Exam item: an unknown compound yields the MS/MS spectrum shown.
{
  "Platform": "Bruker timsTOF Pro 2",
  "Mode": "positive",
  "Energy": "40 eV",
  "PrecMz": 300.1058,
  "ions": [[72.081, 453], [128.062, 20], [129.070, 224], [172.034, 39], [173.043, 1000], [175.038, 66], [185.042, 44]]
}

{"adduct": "[M+H-NH3]+", "formula": "C17H20N2O2S", "rdbe": "9", "smiles": "CC(C)N(CC(N)=O)C(=O)CSc1ccc2ccccc2c1"}
